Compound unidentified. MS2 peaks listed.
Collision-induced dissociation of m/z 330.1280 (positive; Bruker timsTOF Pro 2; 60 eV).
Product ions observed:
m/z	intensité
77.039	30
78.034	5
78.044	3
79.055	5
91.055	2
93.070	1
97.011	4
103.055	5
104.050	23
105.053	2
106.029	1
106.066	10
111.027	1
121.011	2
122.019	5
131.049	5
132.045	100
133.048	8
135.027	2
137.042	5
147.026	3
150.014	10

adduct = [M+H]+
diagnostic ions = 77.039 = phenyl
formula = C17H19N3O2S
groups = amide; urea; benzene ring; thiophene
smiles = Cc1ccc(C2CC2C(=O)NCc2cccc(NC(N)=O)c2)s1
name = N-{[3-(carbamoylamino)phenyl]methyl}-2-(5-methylthiophen-2-yl)cyclopropane-1-carboxamide
